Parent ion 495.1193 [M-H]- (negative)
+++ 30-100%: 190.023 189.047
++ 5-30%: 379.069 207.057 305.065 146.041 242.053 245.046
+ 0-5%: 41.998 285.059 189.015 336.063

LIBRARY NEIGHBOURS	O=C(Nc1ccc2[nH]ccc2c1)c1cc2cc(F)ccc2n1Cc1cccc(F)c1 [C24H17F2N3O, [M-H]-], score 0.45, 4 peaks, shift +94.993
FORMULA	C24H16F4N6O2
FRAGMENTS	242.053 C13H6F2N3-, 190.023 C6H3F3N3O-, 189.047 C10H6FN2O-, 146.041 C9H5FN-, 41.998 CNO-
SMILES	N#Cc1ccc(Cn2nc(C(F)(F)F)c(NC(=O)c3cc(C(N)=O)nc4cc(F)ccc34)c2C)cc1
INSTRUMENT	Orbitrap ID-X
COLLISION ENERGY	45% (normalized)
